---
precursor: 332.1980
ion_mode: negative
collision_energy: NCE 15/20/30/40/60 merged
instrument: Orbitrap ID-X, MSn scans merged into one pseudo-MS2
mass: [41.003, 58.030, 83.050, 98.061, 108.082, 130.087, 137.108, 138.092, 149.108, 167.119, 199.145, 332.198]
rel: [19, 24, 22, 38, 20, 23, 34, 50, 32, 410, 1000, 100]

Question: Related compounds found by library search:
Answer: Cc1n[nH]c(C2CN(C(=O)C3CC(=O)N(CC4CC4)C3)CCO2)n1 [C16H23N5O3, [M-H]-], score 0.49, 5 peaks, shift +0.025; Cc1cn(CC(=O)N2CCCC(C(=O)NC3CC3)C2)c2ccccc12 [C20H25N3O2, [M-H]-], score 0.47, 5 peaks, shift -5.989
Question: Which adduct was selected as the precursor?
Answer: [M-H]-
Question: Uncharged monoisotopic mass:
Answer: 333.2052
Question: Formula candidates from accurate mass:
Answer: C18H27N3O3 (+0.1 ppm), C11H27N9OS (-2.0 ppm), C13H28ClN7O (+2.7 ppm), C12H28N7O2P (+3.2 ppm), C15H28FN3O4 (-3.3 ppm); 9 CHNOPSFCl formulas within 5 ppm
Question: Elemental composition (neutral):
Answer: C18H27N3O3
Question: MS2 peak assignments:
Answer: 199.145 C10H19N2O2-; 167.119 C9H15N2O-; 149.108 C9H13N2-; 138.092 C8H12NO-; 137.108 C8H13N2-; 98.061 C5H8NO-
Question: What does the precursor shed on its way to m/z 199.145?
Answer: C8H7NO
Question: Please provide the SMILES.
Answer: COCC(C)NC(=O)C1CCCN(C(=O)Nc2cccc(C)c2)C1
